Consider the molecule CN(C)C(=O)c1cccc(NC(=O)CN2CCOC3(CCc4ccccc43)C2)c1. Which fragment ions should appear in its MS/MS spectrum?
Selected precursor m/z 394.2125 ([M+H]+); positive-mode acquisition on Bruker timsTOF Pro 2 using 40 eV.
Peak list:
72.046 7 C3H6NO+
74.061 9 C3H8NO+
117.071 4 C9H9+
120.045 19 C7H6NO+
127.055 6 C10H7+
128.063 19 C10H8+
129.070 100 C10H9+
131.086 5 C10H11+
132.045 6 C8H6NO+
146.060 5 C9H8NO+
148.040 8 C8H6NO2+
157.089 6 C11H11N+
158.097 30 C11H12N+
161.072 6 C9H9N2O+
165.103 76 C9H13N2O+
177.103 17 C10H13N2O+
184.112 4 C13H14N+
189.115 16 C12H15NO+
202.123 53 C13H16NO+
203.082 59 C11H11N2O2+
CCS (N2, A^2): 202.8
